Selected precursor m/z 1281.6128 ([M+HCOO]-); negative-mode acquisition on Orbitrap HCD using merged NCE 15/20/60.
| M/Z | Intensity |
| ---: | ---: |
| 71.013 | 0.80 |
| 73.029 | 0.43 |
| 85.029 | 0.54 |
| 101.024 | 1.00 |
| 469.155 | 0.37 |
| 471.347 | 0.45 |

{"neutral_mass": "1236.6139", "precursor_ion": "C60H97O29-", "fragments": "101.024 C4H5O3-; 85.029 C4H5O2-; 71.013 C3H3O2-", "formula": "C59H96O27", "rdbe": "12", "class": "Lipids and lipid-like molecules > Prenol lipids > Terpene glycosides", "np_class": "Terpenoids / Triterpenoids / Oleanane triterpenoids", "groups": "ester; alcohol; glycoside", "name": "leiyemudanoside B", "smiles": "CC1OC(OC2C(CO)OC(OCC3OC(OC(=O)C45CCC(C)(C)CC4C4=CCC6C7(C)CCC(OC8OCC(O)C(OC9OC(CO)C(O)C(O)C9O)C8O)C(C)(CO)C7CCC6(C)C4(C)CC5)C(O)C(O)C3O)C(O)C2O)C(O)C(O)C1O", "main_genus": "Akebia"}
